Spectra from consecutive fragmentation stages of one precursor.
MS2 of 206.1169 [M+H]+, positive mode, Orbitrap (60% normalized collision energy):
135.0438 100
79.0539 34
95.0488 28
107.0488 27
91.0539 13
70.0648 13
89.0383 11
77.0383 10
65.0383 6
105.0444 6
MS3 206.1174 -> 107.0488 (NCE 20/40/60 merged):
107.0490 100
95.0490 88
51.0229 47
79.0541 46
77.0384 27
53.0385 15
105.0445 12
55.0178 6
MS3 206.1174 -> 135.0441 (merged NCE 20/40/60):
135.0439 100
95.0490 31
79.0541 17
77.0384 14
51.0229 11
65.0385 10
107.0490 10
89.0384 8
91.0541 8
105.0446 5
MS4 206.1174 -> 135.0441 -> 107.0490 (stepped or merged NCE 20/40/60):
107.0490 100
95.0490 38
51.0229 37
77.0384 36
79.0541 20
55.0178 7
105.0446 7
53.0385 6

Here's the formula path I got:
C12H16NO2+ -(C5H9NO)-> C7H7O+
C12H16NO2+ -(C4H9N)-> C8H7O2+ -(CO)-> C7H7O+
Q: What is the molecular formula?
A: C12H15NO2
Q: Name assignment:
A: 3-(pyrrolidin-1-ylmethyl)benzoic acid
Q: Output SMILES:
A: O=C(O)c1cccc(CN2CCCC2)c1
